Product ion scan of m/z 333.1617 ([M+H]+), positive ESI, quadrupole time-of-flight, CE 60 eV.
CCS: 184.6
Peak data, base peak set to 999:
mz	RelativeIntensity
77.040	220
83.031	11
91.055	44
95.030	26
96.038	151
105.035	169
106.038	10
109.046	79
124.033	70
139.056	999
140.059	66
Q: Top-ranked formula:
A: C18H21FN2O3
Q: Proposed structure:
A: c1coc(C(=O)N2CCN(Cc3ccc(OC)c(F)c3)CC2)c1C
